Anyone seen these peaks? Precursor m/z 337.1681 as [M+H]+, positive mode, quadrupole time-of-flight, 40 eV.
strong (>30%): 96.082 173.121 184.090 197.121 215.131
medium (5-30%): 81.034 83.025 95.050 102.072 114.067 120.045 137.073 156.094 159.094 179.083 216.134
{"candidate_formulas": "C11H24F4N4OS (+0.4 ppm), C16H21FN4O3 (+3.1 ppm), C11H19F3N8O (-7.6 ppm), C19H28OS2 (+7.9 ppm); 42 CHNOPSFCl formulas within 10 ppm", "formula": "C16H21FN4O3", "fragments": "215.131 C9H16FN4O+; 197.121 C9H14FN4+; 184.090 C8H11FN3O+; 173.121 C7H14FN4+; 96.082 C6H10N+", "rdbe": "8", "smiles": "c1occc1CCC(=O)N(C)CC1CC(F)CN1c1nnc(C)o1"}
